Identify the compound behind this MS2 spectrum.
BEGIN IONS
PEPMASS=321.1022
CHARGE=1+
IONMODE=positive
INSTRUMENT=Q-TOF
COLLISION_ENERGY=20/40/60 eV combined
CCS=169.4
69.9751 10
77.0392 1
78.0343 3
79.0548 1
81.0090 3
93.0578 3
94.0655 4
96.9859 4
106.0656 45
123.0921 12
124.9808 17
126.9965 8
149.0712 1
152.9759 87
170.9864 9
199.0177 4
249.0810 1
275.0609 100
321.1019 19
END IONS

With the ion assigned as [M+H]+, the free molecule has mass 321.1022 - 1.0073 = 320.0949.
Q: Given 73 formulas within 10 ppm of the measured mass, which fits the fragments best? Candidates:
C12H10F2N8O +1.1 ppm, 55%
C11H17FN4O4S -1.7 ppm, 67%
C14H16N4O3S +1.9 ppm, 99%
C12H21N2O4PS -3.3 ppm, 67%
C9H17ClN8OS +4.6 ppm, 68%
Formula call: C14H16N4O3S | +1.9 ppm | RDBE 9
Taking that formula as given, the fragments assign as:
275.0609 C12H11N4O2S+, loss of ethanol (C2H6O)
199.0177 C7H7N2O3S+, loss of C7H10N2
170.9864 C5H3N2O3S+, loss of C9H14N2
152.9759 C5HN2O2S+, loss of C9H16N2O
126.9965 C4H3N2OS+, loss of C10H14N2O2
124.9808 C4HN2OS+, loss of C10H16N2O2
123.0921 C7H11N2+, loss of C7H6N2O3S
106.0656 C7H8N+, loss of C7H9N3O3S
96.9859 C3HN2S+, loss of C11H16N2O3
Likely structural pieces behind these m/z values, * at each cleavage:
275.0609 *C(=O)Nc1scnc1C(=O)NCCc1cccnc1
199.0177 *C(=O)c1ncsc1NC(=O)OCC
170.9864 *OC(=O)Nc1scnc1C(*)=O
152.9759 *C(=O)Nc1scnc1C(*)=O
Result: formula C14H16N4O3S, SMILES CCOC(=O)Nc1scnc1C(=O)NCCc1cccnc1
